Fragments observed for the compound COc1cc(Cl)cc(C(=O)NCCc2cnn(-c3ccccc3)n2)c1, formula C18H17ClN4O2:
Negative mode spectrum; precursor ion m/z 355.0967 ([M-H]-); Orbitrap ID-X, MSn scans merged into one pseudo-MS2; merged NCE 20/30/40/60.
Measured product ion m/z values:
Large: 170.072 | Medium: 41.998,117.046,143.061,184.017,355.097 | Small: 91.043,102.035,131.061,141.046,158.072,168.057
